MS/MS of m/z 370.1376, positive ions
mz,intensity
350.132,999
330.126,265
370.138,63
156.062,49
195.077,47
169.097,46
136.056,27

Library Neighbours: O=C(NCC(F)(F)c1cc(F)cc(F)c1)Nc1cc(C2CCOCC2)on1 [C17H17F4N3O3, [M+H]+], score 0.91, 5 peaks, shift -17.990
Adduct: [M+H]+
Candidate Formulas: C8H20F4N7O3P (+0.5 ppm), C17H18F3N3O3 (+0.8 ppm), C10H23F4N5OS2 (+6.3 ppm), C18H25FNO2PS (-6.6 ppm), C13H22F3N5S2 (+9.3 ppm); 92 CHNOPSFCl formulas within 10 ppm
Formula: C17H18F3N3O3
Fragments: 350.132 C17H18F2N3O3+, 330.126 C17H17FN3O3+, 195.077 C9H11N2O3+, 169.097 C8H13N2O2+, 156.062 C8H8F2N+
Neutral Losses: FH (hydrogen fluoride) to 350.132
Name: 1-[2,2-difluoro-2-(3-fluorophenyl)ethyl]-3-[5-(oxan-4-yl)-1,2-oxazol-3-yl]urea
Smiles: O=C(NCC(F)(F)c1cccc(F)c1)Nc1cc(C2CCOCC2)on1
Instrument: Bruker timsTOF Pro 2
Collision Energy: 20 eV
Ccs: 191.7
